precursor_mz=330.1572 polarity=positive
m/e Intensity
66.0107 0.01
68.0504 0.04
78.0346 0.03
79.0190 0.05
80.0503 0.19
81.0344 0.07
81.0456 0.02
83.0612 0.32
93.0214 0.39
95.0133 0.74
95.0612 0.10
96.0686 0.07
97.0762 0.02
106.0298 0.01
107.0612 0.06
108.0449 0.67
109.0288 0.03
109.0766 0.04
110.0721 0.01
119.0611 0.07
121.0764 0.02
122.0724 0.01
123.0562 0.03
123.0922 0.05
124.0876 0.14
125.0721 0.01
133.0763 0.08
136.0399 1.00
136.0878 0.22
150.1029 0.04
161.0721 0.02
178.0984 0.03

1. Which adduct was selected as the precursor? [M+H]+
2. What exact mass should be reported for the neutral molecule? 329.1488
3. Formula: C16H19N5O3
4. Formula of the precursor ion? C16H20N5O3+
5. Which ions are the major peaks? 136.0878 C7H10N3+, 136.0399 C7H6NO2+, 124.0876 C6H10N3+, 108.0449 C6H6NO+, 95.0612 C5H7N2+, 95.0133 C5H3O2+, 83.0612 C4H7N2+, 80.0503 C5H6N+
6. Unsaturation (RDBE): 10
7. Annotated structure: COc1ccc(C(=O)NC2CCC(=O)NC2c2nccn2C)cn1
8. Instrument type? Bruker timsTOF Pro 2
9. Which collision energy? 60 eV
